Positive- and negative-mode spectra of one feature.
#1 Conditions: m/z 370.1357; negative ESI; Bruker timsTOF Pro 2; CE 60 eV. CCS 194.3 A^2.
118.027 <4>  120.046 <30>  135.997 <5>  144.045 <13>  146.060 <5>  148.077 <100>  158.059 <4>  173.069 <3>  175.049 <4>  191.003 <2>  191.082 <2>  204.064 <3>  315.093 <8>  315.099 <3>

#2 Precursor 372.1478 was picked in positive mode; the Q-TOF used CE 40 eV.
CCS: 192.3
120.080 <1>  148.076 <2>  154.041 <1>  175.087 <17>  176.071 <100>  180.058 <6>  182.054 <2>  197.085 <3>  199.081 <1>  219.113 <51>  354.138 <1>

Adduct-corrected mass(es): 371.1430 from 370.1357 as [M-H]-; 371.1405 from 372.1478 as [M+H]+.
1. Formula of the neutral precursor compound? C20H22ClN3O2
2. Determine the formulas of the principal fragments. from the [M-H]- precursor, 315.093 C17H16ClN2O2-; 148.077 C9H10NO-; 146.060 C9H8NO-; 144.045 C9H6NO-; 120.046 C7H6NO-
3. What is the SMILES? O=C(c1cc2c([nH]c1=O)CCCC2)N1CCNCC1c1cccc(Cl)c1
